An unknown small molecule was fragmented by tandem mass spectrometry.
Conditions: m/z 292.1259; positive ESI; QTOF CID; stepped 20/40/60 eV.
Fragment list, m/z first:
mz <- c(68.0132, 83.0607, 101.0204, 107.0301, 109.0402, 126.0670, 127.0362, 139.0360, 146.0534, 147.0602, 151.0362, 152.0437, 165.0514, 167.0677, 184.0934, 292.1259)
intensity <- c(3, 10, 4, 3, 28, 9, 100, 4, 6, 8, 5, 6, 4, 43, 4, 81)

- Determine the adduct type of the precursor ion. [M+H]+
- Monoisotopic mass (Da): 291.1183
- Composition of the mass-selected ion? C15H16F2N3O+
- Exercise: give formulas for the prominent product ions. 167.0677 C10H9F2+; 127.0362 C7H5F2+; 126.0670 C5H8N3O+; 109.0402 C5H5N2O+; 83.0607 C4H7N2+
- What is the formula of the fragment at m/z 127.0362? C7H5F2+
- Interpret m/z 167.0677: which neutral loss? C5H7N3O
- Molecular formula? C15H15F2N3O
- What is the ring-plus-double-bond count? 9
- Functional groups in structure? amide; benzene ring; pyrazole; aryl fluoride
- Structure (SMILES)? Cc1[nH]ncc1C(=O)NC(c1cc(F)ccc1F)C1CC1
